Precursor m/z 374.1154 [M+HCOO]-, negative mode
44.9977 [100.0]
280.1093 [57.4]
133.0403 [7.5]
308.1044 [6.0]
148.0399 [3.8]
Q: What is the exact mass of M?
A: 329.1176
Q: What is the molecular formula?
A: C17H16FN3O3
Q: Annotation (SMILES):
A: O=C(COc1ccccc1F)NCCn1cc(-c2ccoc2)cn1
Q: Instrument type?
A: Orbitrap ID-X
Q: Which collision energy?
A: NCE 20%
